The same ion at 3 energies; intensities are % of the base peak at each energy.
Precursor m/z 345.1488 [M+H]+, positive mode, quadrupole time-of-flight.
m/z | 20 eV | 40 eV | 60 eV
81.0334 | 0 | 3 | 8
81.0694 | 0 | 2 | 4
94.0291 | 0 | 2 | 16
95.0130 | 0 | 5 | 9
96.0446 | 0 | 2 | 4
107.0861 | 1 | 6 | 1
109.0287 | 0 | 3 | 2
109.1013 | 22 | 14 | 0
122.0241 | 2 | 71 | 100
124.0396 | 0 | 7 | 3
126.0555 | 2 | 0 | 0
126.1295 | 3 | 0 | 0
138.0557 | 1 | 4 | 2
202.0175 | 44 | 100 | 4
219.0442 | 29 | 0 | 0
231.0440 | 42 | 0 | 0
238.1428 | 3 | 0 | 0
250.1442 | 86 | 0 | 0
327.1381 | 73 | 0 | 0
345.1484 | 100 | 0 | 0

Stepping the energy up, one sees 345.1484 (C15H25N2O5S+) lose its lead to 122.0241 (C6H4NO2+).
FORMULA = C15H24N2O5S
SMILES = CS(=O)(=O)NCc1ccc(C(=O)NCC2CCCC(CO)C2)o1
